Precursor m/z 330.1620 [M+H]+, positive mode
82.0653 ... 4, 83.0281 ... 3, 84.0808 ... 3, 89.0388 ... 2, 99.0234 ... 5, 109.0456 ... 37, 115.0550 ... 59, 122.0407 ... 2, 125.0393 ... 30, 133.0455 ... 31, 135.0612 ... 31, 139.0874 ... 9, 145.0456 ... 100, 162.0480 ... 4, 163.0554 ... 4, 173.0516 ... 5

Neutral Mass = 329.1540
Candidate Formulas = C18H20FN3O2 (+2.3 ppm), C10H27N5O3S2 (-2.5 ppm), C15H24FN3O2S (-7.9 ppm), C11H25FN3O5P (+9.5 ppm), C23H20FN (-9.9 ppm); 43 CHNOPSFCl formulas within 10 ppm
Formula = C18H20FN3O2
Rdbe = 10
Smiles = Cc1noc(C2CCCN(C(=O)C3CC3c3ccccc3F)C2)n1
Instrument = Bruker timsTOF Pro 2
Collision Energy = 60 eV
Ccs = 178.1
